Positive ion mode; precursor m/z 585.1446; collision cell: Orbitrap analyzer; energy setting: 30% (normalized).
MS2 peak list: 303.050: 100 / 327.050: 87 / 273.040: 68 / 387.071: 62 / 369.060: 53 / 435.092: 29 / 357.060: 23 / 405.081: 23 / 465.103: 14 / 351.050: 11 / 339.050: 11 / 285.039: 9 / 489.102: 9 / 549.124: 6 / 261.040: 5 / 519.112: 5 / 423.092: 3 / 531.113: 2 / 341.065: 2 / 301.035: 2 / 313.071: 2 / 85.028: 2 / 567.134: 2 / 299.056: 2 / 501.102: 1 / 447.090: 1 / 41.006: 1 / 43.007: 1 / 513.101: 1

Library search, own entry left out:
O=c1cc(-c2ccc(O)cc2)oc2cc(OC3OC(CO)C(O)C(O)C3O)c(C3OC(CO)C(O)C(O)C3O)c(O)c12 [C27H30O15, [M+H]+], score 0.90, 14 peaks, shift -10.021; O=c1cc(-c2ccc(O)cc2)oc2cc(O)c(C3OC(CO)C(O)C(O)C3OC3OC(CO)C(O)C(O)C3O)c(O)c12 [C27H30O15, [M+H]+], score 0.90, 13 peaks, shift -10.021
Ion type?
[M+H]+
Monoisotopic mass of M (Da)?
584.1377
Which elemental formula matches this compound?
C25H28O16
Annotated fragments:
387.071 C19H15O9+, 369.060 C19H13O8+, 327.050 C17H11O7+, 303.050 C15H11O7+, 273.040 C14H9O6+
Into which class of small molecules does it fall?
Organoheterocyclic compounds > Benzopyrans
Please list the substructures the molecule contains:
phenol, alcohol, glycoside, benzene ring
Translate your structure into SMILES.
c1(O)c(C2OC(CO)C(O)C(O)C2O)c(O)cc2oc3cc(O)c(OC4OC(CO)C(O)C(O)C4O)cc3c(=O)c12
Compound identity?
Neomangiferin
Most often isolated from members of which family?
Gentianaceae
